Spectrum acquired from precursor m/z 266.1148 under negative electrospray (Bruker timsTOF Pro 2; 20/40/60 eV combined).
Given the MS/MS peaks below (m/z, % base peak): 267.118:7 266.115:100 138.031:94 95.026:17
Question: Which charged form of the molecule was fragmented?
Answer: [M-H]-
Question: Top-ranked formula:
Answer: C12H17N3O4
Question: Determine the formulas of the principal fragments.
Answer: 138.031 C5H4N3O2-, 95.026 C4H3N2O-
Question: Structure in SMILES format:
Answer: CCC(CC)(CNC(=O)c1ccc(=O)[nH]n1)C(=O)O
Question: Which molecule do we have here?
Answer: 2-ethyl-2-{[(6-oxo-1,6-dihydropyridazin-3-yl)formamido]methyl}butanoic acid
